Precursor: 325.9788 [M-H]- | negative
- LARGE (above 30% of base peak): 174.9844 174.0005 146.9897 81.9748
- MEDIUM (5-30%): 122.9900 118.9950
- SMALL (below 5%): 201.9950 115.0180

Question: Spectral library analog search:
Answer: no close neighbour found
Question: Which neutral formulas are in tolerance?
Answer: C12H9NO6S2 (-3.2 ppm), C8H11ClF4NO2PS (-3.7 ppm), C11H9Cl2F2NO4 (-4.9 ppm); 42 CHNOPSFCl formulas within 5 ppm
Question: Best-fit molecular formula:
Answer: C12H9NO6S2
Question: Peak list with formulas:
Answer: 174.0005 C9H4NOS-; 146.9897 C8H3OS-; 118.9950 C7H3S-
Question: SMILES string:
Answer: COC(=O)C1=C(O)c2sc(-c3ccco3)cc2S(=O)(=O)N1
Question: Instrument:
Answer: Orbitrap ID-X
Question: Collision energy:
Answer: NCE 60
